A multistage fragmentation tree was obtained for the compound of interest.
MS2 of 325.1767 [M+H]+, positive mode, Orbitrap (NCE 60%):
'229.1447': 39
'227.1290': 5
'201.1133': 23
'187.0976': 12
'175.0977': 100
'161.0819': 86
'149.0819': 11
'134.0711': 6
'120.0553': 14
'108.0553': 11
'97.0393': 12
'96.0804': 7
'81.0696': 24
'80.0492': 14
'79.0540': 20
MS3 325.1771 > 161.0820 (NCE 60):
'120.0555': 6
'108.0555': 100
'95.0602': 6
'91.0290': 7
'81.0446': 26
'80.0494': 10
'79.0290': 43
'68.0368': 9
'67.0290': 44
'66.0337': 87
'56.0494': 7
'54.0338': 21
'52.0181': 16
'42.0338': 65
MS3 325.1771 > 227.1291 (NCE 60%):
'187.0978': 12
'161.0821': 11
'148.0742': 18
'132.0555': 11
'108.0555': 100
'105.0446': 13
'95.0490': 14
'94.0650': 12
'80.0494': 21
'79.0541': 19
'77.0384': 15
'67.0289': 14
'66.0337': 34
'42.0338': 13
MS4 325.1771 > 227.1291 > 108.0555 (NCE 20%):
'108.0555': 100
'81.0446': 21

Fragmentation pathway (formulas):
C17H21N6O+ -(C9H12N2O)-> C8H9N4+
C17H21N6O+ -(C4H6N2O)-> C13H15N4+
FORMULA	C17H20N6O
SMILES	Cc1cc(N2CCCC(COc3ncccn3)C2)n2nccc2n1
